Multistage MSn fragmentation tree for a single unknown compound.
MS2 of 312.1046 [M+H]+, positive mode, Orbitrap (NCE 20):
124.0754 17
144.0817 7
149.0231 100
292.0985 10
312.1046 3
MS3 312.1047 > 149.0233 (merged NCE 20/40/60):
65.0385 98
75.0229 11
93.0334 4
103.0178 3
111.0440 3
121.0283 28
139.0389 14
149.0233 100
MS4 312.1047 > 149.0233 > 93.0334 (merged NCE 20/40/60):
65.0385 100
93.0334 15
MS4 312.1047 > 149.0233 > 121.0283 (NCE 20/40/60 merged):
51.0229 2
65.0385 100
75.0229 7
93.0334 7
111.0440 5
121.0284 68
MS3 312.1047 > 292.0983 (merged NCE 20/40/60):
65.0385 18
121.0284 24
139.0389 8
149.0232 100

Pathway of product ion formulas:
C15H16F2NO4+ -(C7H11F2NO)-> C8H5O3+ -(C2O2)-> C6H5O+
C15H16F2NO4+ -(C7H11F2NO)-> C8H5O3+ -(CO)-> C7H5O2+
C15H16F2NO4+ -(FH)-> C15H15FNO4+
Q: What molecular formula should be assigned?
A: C15H15F2NO4
Q: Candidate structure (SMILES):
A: O=C(O)c1cccc(C(=O)NCC23OCCCC2C3(F)F)c1
